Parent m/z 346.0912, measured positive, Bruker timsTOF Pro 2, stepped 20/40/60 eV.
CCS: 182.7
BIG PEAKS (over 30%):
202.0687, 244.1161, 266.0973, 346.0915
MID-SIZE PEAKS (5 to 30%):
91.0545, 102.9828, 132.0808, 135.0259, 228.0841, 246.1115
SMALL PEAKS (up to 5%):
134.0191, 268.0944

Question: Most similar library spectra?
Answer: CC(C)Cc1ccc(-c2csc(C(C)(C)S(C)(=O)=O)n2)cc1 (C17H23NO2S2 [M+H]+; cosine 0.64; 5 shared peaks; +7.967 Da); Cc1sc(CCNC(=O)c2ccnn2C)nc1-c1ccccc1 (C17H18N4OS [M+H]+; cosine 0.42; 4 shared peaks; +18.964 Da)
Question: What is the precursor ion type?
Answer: [M+Na]+
Question: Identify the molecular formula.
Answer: C16H21NO2S2
Question: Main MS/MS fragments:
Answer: 266.0973 C15H17NNaS+, 244.1161 C15H18NS+, 228.0841 C14H14NS+, 202.0687 C12H12NS+, 102.9828 CH4NaO2S+, 91.0545 C7H7+
Question: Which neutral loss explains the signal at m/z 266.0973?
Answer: CH4O2S
Question: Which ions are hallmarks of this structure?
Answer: 91.0545 = benzyl/tropylium
Question: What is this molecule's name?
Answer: 2-(2-methanesulfonylpropan-2-yl)-4-[4-(propan-2-yl)phenyl]-1,3-thiazole
Question: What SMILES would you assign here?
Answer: CC(C)c1ccc(-c2csc(C(C)(C)S(C)(=O)=O)n2)cc1
